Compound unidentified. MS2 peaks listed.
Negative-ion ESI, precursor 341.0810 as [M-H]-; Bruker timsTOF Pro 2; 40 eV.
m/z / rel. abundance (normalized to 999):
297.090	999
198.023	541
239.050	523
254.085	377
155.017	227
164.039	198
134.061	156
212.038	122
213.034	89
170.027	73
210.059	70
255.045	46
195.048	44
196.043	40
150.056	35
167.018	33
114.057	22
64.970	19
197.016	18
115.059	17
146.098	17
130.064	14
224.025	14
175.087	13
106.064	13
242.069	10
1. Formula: C14H18N2O6S
2. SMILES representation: Cc1cc(C(N)=O)cc(S(=O)(=O)N2CCOCC2CC(=O)O)c1
3. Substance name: 2-[4-(3-carbamoyl-5-methylbenzenesulfonyl)morpholin-3-yl]acetic acid
